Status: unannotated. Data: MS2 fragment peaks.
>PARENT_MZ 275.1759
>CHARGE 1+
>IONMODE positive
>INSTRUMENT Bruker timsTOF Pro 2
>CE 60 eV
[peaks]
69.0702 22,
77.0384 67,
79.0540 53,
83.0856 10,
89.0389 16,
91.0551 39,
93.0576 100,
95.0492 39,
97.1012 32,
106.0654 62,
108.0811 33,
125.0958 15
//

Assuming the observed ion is [M+H]+, M is 275.1759 - 1.0073 = 274.1686 Da.
8 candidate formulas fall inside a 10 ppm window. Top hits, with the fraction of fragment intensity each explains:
C9H22N8S -0.7 ppm, 89%
C16H22N2O2 +1.8 ppm, 100%
C13H23FN2O3 -2.4 ppm, 70%
C11H23ClN6 +4.9 ppm, 54%
C9H19FN8O +7.4 ppm, 97%
Fragments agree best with C16H22N2O2, which has 7 rings plus double bonds and a +1.8 ppm error.
Fragment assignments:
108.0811 C7H10N+, loss of C9H13NO2
106.0654 C7H8N+, loss of C9H15NO2
97.1012 C7H13+, loss of C9H10N2O2
93.0576 C6H7N+, loss of C10H16NO2
91.0551 C7H7+, loss of C9H16N2O2
79.0540 C6H7+, loss of C10H16N2O2
77.0384 C6H5+, loss of C10H18N2O2; phenyl
Fragment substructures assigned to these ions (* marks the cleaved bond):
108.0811 *Nc1cc(*)ccc1C
106.0654 *Nc1cc(*)ccc1C
97.1012 *C1C(C)(C)C1(C)C
91.0551 *c1ccc(C)c(*)c1
These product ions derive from Cc1ccc(C(N)=O)cc1NC(=O)C1C(C)(C)C1(C)C, molecular formula C16H22N2O2.
